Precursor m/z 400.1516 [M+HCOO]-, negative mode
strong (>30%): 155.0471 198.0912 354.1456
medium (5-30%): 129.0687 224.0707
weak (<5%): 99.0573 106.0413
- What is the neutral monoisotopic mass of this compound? 355.1532
- Which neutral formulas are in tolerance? C19H21N3O4 (+0.5 ppm), C19H27ClFNS (-0.8 ppm), C14H27F2N3OS2 (-8.3 ppm); 60 CHNOPSFCl formulas within 10 ppm
- What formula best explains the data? C19H21N3O4
- Best-matching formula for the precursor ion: C20H22N3O6-
- Major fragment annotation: 354.1456 C19H20N3O4-; 224.0707 C14H10NO2-; 198.0912 C13H12NO-; 155.0471 C6H7N2O3-; 129.0687 C5H9N2O2-
- Notes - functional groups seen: amide, benzene ring, pyridine, morpholine
- Can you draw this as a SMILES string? NC(=O)C1COCCN1C(=O)Cc1cccc(OCc2cccnc2)c1
- Instrument: Bruker timsTOF Pro 2
- Collision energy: 20 eV
- CCS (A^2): 190.7
